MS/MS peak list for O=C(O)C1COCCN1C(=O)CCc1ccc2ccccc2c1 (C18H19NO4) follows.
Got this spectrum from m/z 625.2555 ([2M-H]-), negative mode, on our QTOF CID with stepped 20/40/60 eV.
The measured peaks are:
# mass	Relative intensity
130.051	0.09
155.087	0.19
199.076	0.56
268.134	0.04
312.124	1.00
CCS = 238.9
